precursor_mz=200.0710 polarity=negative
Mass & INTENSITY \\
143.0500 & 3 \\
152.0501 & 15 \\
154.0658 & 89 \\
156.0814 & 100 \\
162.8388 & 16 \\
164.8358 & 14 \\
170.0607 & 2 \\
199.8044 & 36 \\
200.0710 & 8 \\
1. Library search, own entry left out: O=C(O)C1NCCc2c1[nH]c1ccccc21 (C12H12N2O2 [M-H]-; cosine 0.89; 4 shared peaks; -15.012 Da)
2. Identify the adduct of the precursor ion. [M-H]-
3. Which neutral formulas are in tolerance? C7H12ClN5 (+0.8 ppm), C7H11F4NO (+3.0 ppm), C12H11NO2 (-3.5 ppm), C5H8FN7O (+4.2 ppm), C4H13ClFN5O (-4.9 ppm)
4. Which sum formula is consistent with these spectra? C12H11NO2
5. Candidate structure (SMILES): N#CC1(C(=O)O)CCc2ccccc2C1
6. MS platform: Orbitrap ID-X
7. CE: NCE 15/20/60 merged
